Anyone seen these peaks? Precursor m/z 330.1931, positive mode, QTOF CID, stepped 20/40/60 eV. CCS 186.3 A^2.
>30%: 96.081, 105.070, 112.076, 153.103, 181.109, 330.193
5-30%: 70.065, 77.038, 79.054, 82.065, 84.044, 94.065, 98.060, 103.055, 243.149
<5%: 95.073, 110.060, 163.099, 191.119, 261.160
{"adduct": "[M+H]+", "formula": "C17H23N5O2", "smiles": "Cc1cccc(CNC(=O)CN2CCC(O)(Cn3ccnn3)C2)c1"}
